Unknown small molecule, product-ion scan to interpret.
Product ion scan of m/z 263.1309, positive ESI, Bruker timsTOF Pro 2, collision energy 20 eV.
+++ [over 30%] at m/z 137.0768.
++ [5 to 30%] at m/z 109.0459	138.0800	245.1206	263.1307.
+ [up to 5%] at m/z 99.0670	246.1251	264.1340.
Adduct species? [M+H]+. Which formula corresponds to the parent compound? C13H15FN4O. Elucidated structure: CC(C)(C(=O)NCc1nnc[nH]1)c1ccccc1F. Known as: 2-(2-fluorophenyl)-2-methyl-N-[(4H-1,2,4-triazol-3-yl)methyl]propanamide.
